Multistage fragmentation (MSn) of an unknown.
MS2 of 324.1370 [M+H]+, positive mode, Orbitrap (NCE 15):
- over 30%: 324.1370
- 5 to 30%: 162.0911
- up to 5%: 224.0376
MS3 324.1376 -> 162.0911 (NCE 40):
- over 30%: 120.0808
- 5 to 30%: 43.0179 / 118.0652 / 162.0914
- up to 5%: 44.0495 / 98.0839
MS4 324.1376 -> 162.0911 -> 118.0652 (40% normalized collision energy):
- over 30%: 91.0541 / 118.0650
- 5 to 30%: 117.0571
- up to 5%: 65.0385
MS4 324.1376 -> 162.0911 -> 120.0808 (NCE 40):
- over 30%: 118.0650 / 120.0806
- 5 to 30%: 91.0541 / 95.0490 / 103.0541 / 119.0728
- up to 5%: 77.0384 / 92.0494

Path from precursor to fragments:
C15H22N3O3S+ -(C5H10N2O2S)-> C10H12NO+ -(C2H4O)-> C8H8N+
C15H22N3O3S+ -(C5H10N2O2S)-> C10H12NO+ -(C2H2O)-> C8H10N+
1. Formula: C15H21N3O3S
2. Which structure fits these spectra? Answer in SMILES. CC(=O)N1CCc2cc(S(=O)(=O)N3CCCNCC3)ccc21
